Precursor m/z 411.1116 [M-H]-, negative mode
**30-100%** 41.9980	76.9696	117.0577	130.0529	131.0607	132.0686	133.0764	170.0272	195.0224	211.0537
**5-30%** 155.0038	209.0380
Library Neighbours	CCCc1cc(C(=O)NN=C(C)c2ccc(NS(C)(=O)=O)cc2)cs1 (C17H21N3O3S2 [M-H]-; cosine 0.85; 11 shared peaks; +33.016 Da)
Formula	C20H20N4O4S
Groups	amide, aniline nitrogen, sulfonamide, benzene ring
Smiles	CC(=NNC(=O)c1c(-c2ccccc2)noc1C)c1ccc(NS(C)(=O)=O)cc1
Name	N-(4-{N-[(5-methyl-3-phenyl-4-isoxazolyl)carbonyl]ethanehydrazonoyl}phenyl)methanesulfonamide
Instrument	Orbitrap ID-X
Collision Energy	NCE 60
